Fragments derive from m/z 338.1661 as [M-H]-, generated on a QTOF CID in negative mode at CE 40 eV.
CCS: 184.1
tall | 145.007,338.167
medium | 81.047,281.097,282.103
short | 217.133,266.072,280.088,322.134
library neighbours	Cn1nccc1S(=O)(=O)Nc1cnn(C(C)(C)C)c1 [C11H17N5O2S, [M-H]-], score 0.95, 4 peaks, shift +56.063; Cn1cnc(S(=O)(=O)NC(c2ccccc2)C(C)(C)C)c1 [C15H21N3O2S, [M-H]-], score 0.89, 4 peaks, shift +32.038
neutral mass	339.1729
formula	C15H25N5O2S
neutral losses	C4H8 (butene) to 282.103
smiles	Cn1cc(S(=O)(=O)Nc2cc(C(C)(C)C)nn2C(C)(C)C)cn1
